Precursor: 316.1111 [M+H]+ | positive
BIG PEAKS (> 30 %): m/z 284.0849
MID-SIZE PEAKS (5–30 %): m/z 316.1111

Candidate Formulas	C13H21ClF3NS (+0.9 ppm), C16H17N3O2S (-1.0 ppm), C8H19ClFN7OS (-1.9 ppm); 24 CHNOPSFCl formulas within 5 ppm
Formula	C16H17N3O2S
Groups	methoxy, benzene ring, thiophene, pyrimidine
Smiles	O(C)c1ccccc1C(CNc1ncnc2ccsc12)OC
Instrument	Orbitrap ID-X
Collision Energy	NCE 20
